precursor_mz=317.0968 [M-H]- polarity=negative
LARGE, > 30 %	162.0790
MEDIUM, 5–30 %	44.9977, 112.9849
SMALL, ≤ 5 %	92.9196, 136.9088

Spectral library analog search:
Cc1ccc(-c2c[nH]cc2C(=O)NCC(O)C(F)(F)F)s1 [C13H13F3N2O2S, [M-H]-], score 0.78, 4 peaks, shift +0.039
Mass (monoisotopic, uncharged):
318.1038
Formula:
C16H18N2O3S
Predicted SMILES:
CNC(=O)Cc1ccc(NS(=O)(=O)Cc2ccccc2)cc1
Instrument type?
Orbitrap ID-X
Which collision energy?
NCE 45
